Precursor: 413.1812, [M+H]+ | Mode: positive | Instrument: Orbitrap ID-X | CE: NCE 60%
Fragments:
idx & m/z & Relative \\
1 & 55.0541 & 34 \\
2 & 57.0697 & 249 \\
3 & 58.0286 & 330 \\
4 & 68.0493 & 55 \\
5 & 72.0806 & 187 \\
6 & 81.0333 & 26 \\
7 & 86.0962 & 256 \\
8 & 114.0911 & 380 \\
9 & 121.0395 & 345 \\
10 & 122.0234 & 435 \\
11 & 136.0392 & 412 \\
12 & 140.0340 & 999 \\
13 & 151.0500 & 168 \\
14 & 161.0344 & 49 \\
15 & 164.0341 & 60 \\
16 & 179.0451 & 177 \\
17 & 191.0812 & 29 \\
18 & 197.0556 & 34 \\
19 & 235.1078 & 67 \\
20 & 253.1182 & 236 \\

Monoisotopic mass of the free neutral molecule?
412.1747
Ion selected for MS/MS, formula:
C21H25N4O5+
Exercise: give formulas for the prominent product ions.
136.0392 C7H6NO2+, 121.0395 C6H5N2O+, 114.0911 C6H12NO+, 86.0962 C5H12N+, 58.0286 C2H4NO+
Deduce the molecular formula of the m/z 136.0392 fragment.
C7H6NO2+
Proposed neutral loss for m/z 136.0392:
C14H19N3O3
Identify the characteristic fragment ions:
57.0697 = butyl cation
What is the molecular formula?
C21H24N4O5
Total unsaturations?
12
Substructure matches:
amide; methoxy; benzene ring; pyridine
Structure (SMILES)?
CCC(C)NC(=O)Cn1cccc(-c2nc(-c3ccc(OC)c(OC)c3)no2)c1=O
What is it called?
N-(BUTAN-2-YL)-2-{3-[3-(3,4-DIMETHOXYPHENYL)-1,2,4-OXADIAZOL-5-YL]-2-OXO-1,2-DIHYDROPYRIDIN-1-YL}ACETAMIDE
